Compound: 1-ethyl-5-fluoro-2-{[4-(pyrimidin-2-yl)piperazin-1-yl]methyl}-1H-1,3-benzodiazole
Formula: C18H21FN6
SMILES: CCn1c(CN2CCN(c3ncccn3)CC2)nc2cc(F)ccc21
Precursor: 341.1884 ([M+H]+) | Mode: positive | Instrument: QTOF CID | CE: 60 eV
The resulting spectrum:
# Big peaks [30-100%]
122.0723 [C6H8N3+]; 148.0879 [C8H10N3+]
# Mid-size peaks [5-30%]
79.0294 [C4H3N2+]; 82.0653 [C5H8N+]; 120.0570 [C6H6N3+]; 133.0644; 149.0517 [C8H6FN2+]; 162.0907 [C8H10N4+]
